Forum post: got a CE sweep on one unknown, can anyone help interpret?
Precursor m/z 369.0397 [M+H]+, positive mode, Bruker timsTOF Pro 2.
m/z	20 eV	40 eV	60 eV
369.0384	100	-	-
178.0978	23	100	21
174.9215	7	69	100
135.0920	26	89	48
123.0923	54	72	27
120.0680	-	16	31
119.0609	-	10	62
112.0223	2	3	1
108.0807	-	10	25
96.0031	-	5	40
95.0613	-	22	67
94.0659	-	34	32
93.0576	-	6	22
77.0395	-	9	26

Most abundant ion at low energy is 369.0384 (C14H18BrN4OS+); at high energy it is 174.9215 (C5H4BrS+).
1. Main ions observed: 178.0978 C9H12N3O+, 174.9215 C5H4BrS+, 135.0920 C8H11N2+, 123.0923 C7H11N2+, 120.0680 C7H8N2+, 119.0609 C7H7N2+, 96.0031 C5H4S+, 95.0613 C5H7N2+
2. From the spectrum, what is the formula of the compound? C14H17BrN4OS
3. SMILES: Cn1ncc(C2CC2)c1CNC(=O)NCc1ccc(Br)s1
